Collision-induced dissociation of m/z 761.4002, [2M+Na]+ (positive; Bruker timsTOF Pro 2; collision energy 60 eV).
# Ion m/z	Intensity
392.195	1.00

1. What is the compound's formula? C21H27N3O3
2. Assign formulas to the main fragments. 392.195 C21H27N3NaO3+
